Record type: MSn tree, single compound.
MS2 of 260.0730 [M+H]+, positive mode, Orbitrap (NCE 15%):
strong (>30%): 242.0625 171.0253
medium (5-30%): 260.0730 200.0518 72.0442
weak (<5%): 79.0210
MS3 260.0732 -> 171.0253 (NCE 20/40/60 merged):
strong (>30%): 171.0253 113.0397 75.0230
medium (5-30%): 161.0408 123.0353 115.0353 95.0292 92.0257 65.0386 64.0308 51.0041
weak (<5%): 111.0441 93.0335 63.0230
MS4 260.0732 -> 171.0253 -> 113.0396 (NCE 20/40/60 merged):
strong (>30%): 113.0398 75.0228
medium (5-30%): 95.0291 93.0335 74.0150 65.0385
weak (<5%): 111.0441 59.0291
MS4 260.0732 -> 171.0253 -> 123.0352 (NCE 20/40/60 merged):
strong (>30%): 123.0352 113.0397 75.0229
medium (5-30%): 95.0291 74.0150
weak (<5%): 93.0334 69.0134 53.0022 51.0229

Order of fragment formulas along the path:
C11H12F2NO4+ -(C3H7NO2)-> C8H5F2O2+
1. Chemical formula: C11H11F2NO4
2. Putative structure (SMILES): O=C(O)CCNC(=O)c1cccc(OC(F)F)c1
